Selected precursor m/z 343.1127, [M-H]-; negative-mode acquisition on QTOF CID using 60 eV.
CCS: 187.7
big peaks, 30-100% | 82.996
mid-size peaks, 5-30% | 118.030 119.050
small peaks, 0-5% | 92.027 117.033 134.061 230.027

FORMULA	C18H20N2O3S
PRECURSOR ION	C18H19N2O3S-
FRAGMENTS	134.061 C8H8NO-, 119.050 C8H7O-, 118.030 C7H4NO-, 82.996 C4H3S-
SMILES	CC(NC(=O)c1cccs1)c1ccc(OCC(=O)NC2CC2)cc1
